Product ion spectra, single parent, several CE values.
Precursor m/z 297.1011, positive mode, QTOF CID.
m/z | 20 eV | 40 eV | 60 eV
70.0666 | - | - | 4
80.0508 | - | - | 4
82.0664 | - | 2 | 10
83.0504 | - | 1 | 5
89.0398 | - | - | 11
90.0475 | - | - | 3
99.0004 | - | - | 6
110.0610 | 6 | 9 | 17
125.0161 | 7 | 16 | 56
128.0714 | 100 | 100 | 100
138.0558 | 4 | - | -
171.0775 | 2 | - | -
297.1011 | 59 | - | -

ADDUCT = [M+H]+
FRAGMENTS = 128.0714 C6H10NO2+; 125.0161 C7H6Cl+; 110.0610 C6H8NO+; 89.0398 C7H5+; 82.0664 C5H8N+
FORMULA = C14H17ClN2O3
SMILES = O=C(CN1CCC(C(=O)O)C1)NCc1ccc(Cl)cc1
